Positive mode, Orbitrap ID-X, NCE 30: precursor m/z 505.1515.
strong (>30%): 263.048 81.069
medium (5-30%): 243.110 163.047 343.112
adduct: [M+H]+
neutral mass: 504.1443
candidate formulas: C24H23F3N4O3S (-0.1 ppm), C18H25FN6O8S (+0.7 ppm), C20H27F6N2O2PS (+1.4 ppm), C27H22F2N4O2S (+2.1 ppm), C25H26ClFN2O6 (-4.2 ppm); 240 CHNOPSFCl formulas within 5 ppm
formula: C24H23F3N4O3S
name: CCR6 inhibitor 1
smiles: NC(=O)c1cc(-c2ccc(S(=O)(=O)C3CCC(Nc4ccc(C(F)(F)F)cn4)CC3)cc2)ccn1
